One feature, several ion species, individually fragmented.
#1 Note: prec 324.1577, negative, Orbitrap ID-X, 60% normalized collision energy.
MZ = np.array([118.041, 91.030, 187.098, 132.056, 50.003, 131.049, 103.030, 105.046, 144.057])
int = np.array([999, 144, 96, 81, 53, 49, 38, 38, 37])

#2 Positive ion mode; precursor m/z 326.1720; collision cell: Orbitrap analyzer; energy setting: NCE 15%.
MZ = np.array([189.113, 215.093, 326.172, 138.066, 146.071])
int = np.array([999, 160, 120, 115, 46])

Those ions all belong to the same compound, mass 325.1650 from 324.1577 as [M-H]-, 325.1647 from 326.1720 as [M+H]+.
1. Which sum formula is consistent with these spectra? C16H19N7O
2. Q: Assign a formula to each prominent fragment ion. from the [M+H]+ precursor, 215.093 C11H11N4O+, 189.113 C10H13N4+, 146.071 C8H8N3+, 138.066 C6H8N3O+
3. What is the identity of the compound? 4-(5-cyanopyridin-2-yl)-N-(1-ethyl-1H-pyrazol-4-yl)piperazine-1-carboxamide
4. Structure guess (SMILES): CCn1cc(NC(=O)N2CCN(c3ccc(C#N)cn3)CC2)cn1
